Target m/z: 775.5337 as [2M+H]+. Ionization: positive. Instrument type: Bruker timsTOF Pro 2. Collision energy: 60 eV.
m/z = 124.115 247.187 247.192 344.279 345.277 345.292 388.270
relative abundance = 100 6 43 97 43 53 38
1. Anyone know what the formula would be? C21H33N5O2
2. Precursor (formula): C42H67N10O4+
3. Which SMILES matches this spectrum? CN1C2CCC1CC(N1CCN(c3cc(C(C)(C)C)nc(C(=O)O)n3)CC1)C2
